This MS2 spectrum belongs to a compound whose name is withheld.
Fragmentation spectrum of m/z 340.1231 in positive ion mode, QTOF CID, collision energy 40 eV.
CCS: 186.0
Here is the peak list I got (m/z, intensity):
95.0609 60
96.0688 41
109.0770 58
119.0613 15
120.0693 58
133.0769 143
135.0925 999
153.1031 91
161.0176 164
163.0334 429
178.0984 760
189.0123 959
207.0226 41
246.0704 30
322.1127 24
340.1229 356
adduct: [M+H]+
fragments: 189.0123 C9H5N2OS+; 178.0984 C9H12N3O+; 163.0334 C8H7N2S+; 161.0176 C8H5N2S+; 135.0925 C8H11N2+; 133.0769 C8H9N2+; 109.0770 C6H9N2+; 95.0609 C5H7N2+
formula: C17H17N5OS
rdbe: 12
smiles: Cc1cn2c(n1)CCC(NC(=O)c1csc(-c3ccccn3)n1)C2
